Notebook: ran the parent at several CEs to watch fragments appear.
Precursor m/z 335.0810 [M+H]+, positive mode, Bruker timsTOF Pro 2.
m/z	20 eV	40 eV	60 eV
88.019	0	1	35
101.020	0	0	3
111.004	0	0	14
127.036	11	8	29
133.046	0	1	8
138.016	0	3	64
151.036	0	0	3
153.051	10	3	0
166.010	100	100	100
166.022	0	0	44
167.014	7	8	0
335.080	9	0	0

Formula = C17H10F4N2O
Smiles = N#Cc1cc(F)c(C(=O)NC2CC2c2c(F)cccc2F)c(F)c1
